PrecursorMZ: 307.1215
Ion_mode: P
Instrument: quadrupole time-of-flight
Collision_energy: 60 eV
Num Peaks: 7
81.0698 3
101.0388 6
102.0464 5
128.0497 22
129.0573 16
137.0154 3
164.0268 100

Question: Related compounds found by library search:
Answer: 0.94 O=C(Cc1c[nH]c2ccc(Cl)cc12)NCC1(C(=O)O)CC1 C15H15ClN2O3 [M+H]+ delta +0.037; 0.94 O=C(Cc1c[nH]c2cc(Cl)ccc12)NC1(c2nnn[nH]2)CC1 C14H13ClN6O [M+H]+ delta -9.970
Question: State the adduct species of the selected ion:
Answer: [M+H]+
Question: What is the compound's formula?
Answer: C16H19ClN2O2
Question: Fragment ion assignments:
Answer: 164.0268 C9H7ClN+; 129.0573 C9H7N+; 128.0497 C9H6N+; 101.0388 C8H5+; 81.0698 C6H9+
Question: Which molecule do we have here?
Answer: 2-(5-chloro-1H-indol-3-yl)-N-[1-(hydroxymethyl)cyclopentyl]acetamide
Question: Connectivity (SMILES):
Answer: Clc1ccc2[nH]cc(CC(=O)NC3(CO)CCCC3)c2c1
